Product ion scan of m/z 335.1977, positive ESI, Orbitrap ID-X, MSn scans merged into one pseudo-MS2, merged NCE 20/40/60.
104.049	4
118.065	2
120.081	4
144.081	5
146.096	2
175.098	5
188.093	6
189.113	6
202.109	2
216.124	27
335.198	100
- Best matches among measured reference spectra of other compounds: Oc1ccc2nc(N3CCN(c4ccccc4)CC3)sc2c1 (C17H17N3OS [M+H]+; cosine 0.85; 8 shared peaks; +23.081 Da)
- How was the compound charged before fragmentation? [M+H]+
- Calc. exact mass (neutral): 334.1906
- Best-fit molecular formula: C19H22N6
- Suggested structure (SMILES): c1ccc(N2CCN(c3c4c(nc5ncnn35)CCCC4)CC2)cc1
